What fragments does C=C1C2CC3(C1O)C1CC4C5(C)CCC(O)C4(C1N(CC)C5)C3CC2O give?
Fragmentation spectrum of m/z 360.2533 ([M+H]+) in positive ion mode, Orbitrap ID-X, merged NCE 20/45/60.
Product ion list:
56.0491	4 <C3H6N+>;
58.0648	8 <C3H8N+>;
79.0537	2 <C6H7+>;
98.0960	3 <C6H12N+>;
107.0850	5 <C8H11+>;
135.0800	2 <C9H11O+>;
145.1007	2 <C11H13+>;
147.1163	2 <C11H15+>;
342.2424	38 <C22H32NO2+>;
360.2528	100 <C22H34NO3+>
